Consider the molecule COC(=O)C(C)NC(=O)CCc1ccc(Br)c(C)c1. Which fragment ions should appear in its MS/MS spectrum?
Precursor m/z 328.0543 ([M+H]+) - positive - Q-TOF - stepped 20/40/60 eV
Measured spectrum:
ion 77.0389: 5 "C6H5+"
ion 78.0466: 6
ion 91.0549: 5 "C7H7+"
ion 103.0547: 10 "C8H7+"
ion 104.0627: 14 "C8H8+"
ion 104.0714: 100 "C4H10NO2+"
ion 115.0550: 7 "C9H7+"
ion 117.0707: 28 "C9H9+"
ion 118.0780: 35 "C9H10+"
ion 182.9809: 40 "C8H8Br+"
ion 196.9962: 23 "C9H10Br+"
ion 268.0335: 6 "C12H15BrNO+"
ion 328.0546: 2 "C14H19BrNO3+"
